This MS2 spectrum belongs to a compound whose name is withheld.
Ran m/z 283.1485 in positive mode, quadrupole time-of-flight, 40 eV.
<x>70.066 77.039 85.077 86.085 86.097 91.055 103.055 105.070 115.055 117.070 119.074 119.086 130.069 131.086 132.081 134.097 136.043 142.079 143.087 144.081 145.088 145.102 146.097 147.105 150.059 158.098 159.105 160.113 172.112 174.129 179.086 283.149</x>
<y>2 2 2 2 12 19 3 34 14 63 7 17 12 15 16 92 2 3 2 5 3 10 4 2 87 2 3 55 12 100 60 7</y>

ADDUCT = [M+H]+
FORMULA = C14H22N2O2S
SMILES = CCS(=O)(=O)NCC(C)N1CCc2ccccc2C1
NAME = N-[2-(1,2,3,4-tetrahydroisoquinolin-2-yl)propyl]ethane-1-sulfonamide
